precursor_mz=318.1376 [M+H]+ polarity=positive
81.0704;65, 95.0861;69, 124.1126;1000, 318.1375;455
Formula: C17H20ClN3O
Fragments: 124.1126 C8H14N+; 95.0861 C7H11+; 81.0704 C6H9+
Smiles: N#Cc1ccc(NC(=O)CCN2CC3CCCC3C2)cc1Cl
Instrument: Bruker timsTOF Pro 2
Collision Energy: stepped 20/40/60 eV
Ccs: 185.8
